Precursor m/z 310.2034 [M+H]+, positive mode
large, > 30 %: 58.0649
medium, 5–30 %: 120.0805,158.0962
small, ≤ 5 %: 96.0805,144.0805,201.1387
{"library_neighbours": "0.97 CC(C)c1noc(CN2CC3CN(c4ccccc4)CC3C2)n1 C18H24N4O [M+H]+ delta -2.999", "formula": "C18H23N5", "precursor_ion": "C18H24N5+", "smiles": "c1(N2CC3CN(Cc4nnc5n4CCC5)CC3C2)ccccc1", "instrument": "Orbitrap ID-X", "collision_energy": "60% (normalized)"}
